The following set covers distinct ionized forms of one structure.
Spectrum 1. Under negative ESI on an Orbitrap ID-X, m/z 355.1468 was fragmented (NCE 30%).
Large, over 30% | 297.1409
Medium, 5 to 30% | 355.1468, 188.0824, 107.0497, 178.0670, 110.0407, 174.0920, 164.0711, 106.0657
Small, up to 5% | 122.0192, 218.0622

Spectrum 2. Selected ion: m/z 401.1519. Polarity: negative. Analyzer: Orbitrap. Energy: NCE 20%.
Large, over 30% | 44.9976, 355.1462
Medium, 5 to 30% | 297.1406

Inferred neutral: 356.1541 from 355.1468 as [M-H]-; 356.1537 from 401.1519 as [M+HCOO]-
Question: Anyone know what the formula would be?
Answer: C20H21FN2O3
Question: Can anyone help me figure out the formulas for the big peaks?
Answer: from the [M+HCOO]- precursor, 355.1462 C20H20FN2O3-, 297.1406 C18H18FN2O-
Question: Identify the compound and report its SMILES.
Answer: Cc1ccc(OCC(=O)NCC2CC(=O)N(c3ccc(F)cc3)C2)cc1
